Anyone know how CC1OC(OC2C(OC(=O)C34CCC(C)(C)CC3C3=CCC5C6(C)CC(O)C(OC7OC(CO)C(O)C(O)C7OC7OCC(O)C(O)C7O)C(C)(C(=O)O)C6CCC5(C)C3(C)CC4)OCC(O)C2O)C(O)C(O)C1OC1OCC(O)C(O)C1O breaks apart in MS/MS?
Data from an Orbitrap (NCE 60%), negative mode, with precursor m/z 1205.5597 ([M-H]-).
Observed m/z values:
above 30% of base peak: [71.0134 [C3H3O2-], 85.0290 [C4H5O2-], 439.3196]
